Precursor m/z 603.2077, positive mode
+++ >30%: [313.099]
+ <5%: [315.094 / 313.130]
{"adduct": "[2M+Na]+", "neutral_mass": "290.1089", "formula": "C15H18N2O2S", "precursor_ion": "C30H36N4NaO4S2+", "instrument": "Bruker timsTOF Pro 2", "collision_energy": "60 eV", "ccs": "231.9"}
